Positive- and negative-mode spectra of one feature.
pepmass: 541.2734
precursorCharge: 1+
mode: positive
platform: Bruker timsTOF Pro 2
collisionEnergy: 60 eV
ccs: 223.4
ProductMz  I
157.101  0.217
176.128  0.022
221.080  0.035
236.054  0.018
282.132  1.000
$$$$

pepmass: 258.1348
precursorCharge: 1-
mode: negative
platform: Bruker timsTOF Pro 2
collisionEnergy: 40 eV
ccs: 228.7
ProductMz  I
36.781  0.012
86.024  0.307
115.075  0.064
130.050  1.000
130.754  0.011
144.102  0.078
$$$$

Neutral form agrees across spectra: 259.1421 from 541.2734 as [2M+Na]+, 259.1421 from 258.1348 as [M-H]-.
1. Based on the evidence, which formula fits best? C12H21NO5
2. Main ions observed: from the [M-H]- precursor, 144.102 C7H14NO2-, 130.050 C5H8NO3-, 115.075 C6H11O2-, 86.024 C3H4NO2-
3. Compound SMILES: CC(C)CC(CNC(=O)C1COCCO1)C(=O)O
